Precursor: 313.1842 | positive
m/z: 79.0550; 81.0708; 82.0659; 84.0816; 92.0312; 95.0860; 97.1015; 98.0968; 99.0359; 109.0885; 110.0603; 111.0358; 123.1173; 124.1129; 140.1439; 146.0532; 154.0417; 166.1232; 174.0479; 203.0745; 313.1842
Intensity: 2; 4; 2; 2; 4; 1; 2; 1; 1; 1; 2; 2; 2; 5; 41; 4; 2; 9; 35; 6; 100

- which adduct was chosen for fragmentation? [M+H]+
- Neutral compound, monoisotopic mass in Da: 312.1762
- Composition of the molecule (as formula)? C15H22F2N4O
- In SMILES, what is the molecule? CC(C)(C)C1=CCN(C(=O)Nc2cnn(CC(F)F)c2)CC1
- Instrument: Bruker timsTOF Pro 2
- Energy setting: stepped 20/40/60 eV
- CCS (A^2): 180.8
